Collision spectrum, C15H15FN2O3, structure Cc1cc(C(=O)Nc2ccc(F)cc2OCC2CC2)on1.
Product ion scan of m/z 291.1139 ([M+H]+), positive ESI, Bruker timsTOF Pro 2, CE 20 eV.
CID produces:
intense: 237.067 [C11H10FN2O3+]; 291.114 [C15H16FN2O3+]
moderate: 84.045 [C4H6NO+]; 110.024 [C5H4NO2+]; 126.035 [C6H5FNO+]; 138.092; 154.029 [C7H5FNO2+]; 231.056 [C12H8FN2O2+]; 249.067 [C12H10FN2O3+]; 263.120 [C14H16FN2O2+]
faint: 82.029 [C4H4NO+]
Ion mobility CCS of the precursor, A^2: 168.4
